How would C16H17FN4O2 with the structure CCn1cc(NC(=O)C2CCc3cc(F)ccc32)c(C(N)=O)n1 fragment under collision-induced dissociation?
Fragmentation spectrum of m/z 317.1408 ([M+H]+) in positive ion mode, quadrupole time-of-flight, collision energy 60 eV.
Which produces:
strong, above 30% of base peak:
115.055, 133.045 [C9H6F+], 135.061 [C9H8F+]
medium, 5-30%:
109.046 [C7H6F+], 110.036, 138.067
weak, below 5%:
83.030
Ion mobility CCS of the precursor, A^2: 174.3
